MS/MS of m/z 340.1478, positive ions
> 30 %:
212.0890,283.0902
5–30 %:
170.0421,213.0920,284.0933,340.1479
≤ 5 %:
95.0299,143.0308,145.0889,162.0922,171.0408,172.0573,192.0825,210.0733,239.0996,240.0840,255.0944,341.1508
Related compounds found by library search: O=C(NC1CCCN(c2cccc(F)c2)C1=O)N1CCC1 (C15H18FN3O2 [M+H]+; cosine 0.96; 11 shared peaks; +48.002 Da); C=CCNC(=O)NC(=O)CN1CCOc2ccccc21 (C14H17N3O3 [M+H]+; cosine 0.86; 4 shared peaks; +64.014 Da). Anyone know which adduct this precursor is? [M+H]+. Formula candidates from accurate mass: C16H19F2N3O3 (+3.2 ppm), C9H22FN9S2 (-5.4 ppm), C16H22ClF4N (+8.4 ppm); 49 CHNOPSFCl formulas within 10 ppm. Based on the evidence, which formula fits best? C16H19F2N3O3. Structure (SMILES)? O=C(NC1CCCN(c2ccc(OC(F)F)cc2)C1=O)N1CCC1. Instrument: Bruker timsTOF Pro 2. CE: stepped 20/40/60 eV. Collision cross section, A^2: 179.9.
